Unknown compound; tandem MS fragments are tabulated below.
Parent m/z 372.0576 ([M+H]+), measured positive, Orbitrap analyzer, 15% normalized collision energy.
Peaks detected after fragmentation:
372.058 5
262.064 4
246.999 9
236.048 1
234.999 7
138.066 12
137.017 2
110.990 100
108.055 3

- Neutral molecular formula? C16H13N5O2S2
- Elucidated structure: Cn1nccc1C(=O)NCc1ccc(-c2nc(-c3cccs3)no2)s1
- Name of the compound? 1-METHYL-N-({5-[3-(THIOPHEN-2-YL)-1,2,4-OXADIAZOL-5-YL]THIOPHEN-2-YL}METHYL)-1H-PYRAZOLE-5-CARBOXAMIDE
